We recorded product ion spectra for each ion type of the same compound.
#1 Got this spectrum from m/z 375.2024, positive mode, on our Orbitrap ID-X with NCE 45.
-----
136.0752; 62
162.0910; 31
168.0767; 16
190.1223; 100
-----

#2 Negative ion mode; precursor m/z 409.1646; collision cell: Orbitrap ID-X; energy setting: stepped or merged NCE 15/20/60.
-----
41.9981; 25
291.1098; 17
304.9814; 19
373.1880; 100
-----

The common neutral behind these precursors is 374.1951 from 375.2024 as [M+H]+; 374.1952 from 409.1646 as [M+Cl]-.
1. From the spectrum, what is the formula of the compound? C19H26N4O4
2. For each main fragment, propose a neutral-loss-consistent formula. from the [M+Cl]- precursor, 373.1880 C19H25N4O4-; 41.9981 CNO-
3. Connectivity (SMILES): CC1(C)NC(=O)N(CC(=O)NC2CCN(c3ccccc3OC)CC2)C1=O
